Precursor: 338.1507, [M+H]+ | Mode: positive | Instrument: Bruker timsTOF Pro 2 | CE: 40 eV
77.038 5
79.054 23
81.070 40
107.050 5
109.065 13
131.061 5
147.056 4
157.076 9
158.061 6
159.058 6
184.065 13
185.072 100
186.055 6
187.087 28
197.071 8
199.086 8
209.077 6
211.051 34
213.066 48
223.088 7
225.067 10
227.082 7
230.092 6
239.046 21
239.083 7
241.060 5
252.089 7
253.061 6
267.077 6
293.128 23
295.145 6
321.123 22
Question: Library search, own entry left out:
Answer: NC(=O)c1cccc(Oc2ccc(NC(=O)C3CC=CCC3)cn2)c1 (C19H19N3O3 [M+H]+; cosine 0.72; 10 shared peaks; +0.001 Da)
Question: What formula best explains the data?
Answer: C19H19N3O3
Question: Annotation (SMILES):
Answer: NC(=O)c1cccc(Oc2ccc(NC(=O)C3CC3C3CC3)cn2)c1
Question: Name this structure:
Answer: N-[6-(3-carbamoylphenoxy)pyridin-3-yl]-[1,1'-bi(cyclopropane)]-2-carboxamide
